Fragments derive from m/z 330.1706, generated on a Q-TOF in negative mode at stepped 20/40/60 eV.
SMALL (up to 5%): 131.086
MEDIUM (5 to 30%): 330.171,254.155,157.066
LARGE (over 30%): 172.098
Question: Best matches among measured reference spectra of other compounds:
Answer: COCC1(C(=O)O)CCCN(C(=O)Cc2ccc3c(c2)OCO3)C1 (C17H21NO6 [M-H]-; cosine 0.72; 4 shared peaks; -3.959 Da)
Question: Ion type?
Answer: [M-H]-
Question: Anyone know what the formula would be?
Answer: C19H25NO4
Question: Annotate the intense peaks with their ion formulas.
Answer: 254.155 C17H20NO-; 172.098 C8H14NO3-; 157.066 C11H9O-
Question: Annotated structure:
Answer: C(=O)(Cc1ccc2c(c1)CCC2)N1CCCC(COC)(C(=O)O)C1
